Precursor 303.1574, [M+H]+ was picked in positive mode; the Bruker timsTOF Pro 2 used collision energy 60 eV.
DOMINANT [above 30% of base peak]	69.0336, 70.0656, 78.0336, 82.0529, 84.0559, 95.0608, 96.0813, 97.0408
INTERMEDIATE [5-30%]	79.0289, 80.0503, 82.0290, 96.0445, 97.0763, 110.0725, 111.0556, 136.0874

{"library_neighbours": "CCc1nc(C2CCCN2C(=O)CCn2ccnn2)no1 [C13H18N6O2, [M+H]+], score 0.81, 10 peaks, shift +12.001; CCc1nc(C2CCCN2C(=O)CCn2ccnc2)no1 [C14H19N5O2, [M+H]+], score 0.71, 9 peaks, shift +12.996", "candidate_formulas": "C11H19FN6O3 (-0.5 ppm), C12H23N4O3P (-2.2 ppm), C14H18N6O2 (+3.3 ppm), C9H19ClN10 (+6.1 ppm); 29 CHNOPSFCl formulas within 10 ppm", "formula": "C14H18N6O2", "fragments": "97.0408 C4H5N2O+; 95.0608 C5H7N2+; 70.0656 C4H8N+", "groups": "amide, pyrrolidine", "smiles": "O=C(CCn1ccnn1)N1CCCC1c1noc(C2CC2)n1"}
